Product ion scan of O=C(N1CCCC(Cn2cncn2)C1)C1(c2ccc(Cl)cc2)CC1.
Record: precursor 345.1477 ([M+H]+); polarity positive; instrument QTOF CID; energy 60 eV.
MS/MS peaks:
151.0320 18 C9H8Cl+
149.0163 4 C9H6Cl+
125.0166 3 C7H6Cl+
116.0627 100 C9H8+
115.0551 88 C9H7+
CCS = 182.2
